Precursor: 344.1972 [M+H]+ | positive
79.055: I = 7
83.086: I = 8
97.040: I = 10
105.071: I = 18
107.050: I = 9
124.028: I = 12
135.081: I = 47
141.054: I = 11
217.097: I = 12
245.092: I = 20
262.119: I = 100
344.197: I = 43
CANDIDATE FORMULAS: C19H25N3O3 (+1.0 ppm), C12H31ClN5O2P (-1.4 ppm), C14H26ClN7O (+3.5 ppm); 38 CHNOPSFCl formulas within 10 ppm
FORMULA: C19H25N3O3
SMILES: CCc1ccccc1OCc1nc(CC(=O)NC2CCCCC2)no1
INSTRUMENT: Bruker timsTOF Pro 2
COLLISION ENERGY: 20/40/60 eV combined
CCS: 190.0
